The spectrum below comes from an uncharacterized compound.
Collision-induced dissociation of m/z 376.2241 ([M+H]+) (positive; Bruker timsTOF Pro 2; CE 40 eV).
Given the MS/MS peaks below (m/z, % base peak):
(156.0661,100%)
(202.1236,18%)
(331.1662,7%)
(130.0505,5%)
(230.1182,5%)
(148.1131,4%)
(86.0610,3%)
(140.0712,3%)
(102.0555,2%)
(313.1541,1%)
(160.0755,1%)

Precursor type [M+H]+; M(neutral) = 376.2241 - 1.0073 = 375.2168 Da.
Got 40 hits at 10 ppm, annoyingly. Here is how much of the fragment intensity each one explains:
C17H30FN3O5 -0.3 ppm, 83%
C20H29N3O4 +2.7 ppm, 99%
C14H30N7O3P +5.5 ppm, 85%
C13H26FN9O3 +6.8 ppm, 87%
C16H31FN5O2P -8.3 ppm, 88%
Fragment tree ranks C20H29N3O4 first (+2.7 ppm, RDBE 8).
Assigned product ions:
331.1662 C18H23N2O4+, loss of dimethylamine or ethylamine (C2H7N)
230.1182 C14H16NO2+, loss of C6H14N2O2
202.1236 C13H16NO+, loss of C7H14N2O3
156.0661 C7H10NO3+, loss of C13H20N2O
148.1131 C10H14N+, loss of C10H16N2O4
130.0505 C5H8NO3+, loss of C15H22N2O
Solution: 2-{N-[2-(dimethylamino)ethyl]-1-[5-oxo-1-(2,4,6-trimethylphenyl)pyrrolidin-3-yl]formamido}acetic acid (C20H29N3O4), SMILES Cc1cc(C)c(N2CC(C(=O)N(CCN(C)C)CC(=O)O)CC2=O)c(C)c1.
